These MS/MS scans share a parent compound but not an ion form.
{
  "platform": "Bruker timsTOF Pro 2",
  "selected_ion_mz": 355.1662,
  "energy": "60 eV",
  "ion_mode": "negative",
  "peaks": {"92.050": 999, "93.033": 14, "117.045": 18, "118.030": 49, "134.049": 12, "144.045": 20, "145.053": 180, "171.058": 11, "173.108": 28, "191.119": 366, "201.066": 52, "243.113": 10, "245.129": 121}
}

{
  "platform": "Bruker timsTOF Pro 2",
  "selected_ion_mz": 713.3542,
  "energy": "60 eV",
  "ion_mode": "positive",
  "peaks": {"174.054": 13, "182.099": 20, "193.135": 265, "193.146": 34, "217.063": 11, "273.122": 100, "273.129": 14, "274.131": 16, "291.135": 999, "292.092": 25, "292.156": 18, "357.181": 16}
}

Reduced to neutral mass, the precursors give 356.1735 from 355.1662 as [M-H]-, 356.1735 from 713.3542 as [2M+H]+.
FORMULA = C20H24N2O4
FRAGMENTS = from the [M-H]- precursor, 245.129 C14H17N2O2-; 201.066 C11H9N2O2-; 191.119 C11H15N2O-; 118.030 C7H4NO-; 92.050 C6H6N-
SMILES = CC(C)CNC(=O)c1ccc(NC(=O)C2C3C=CC(C3)C2C(=O)O)cc1
NAME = 3-({4-[(2-methylpropyl)carbamoyl]phenyl}carbamoyl)bicyclo[2.2.1]hept-5-ene-2-carboxylic acid
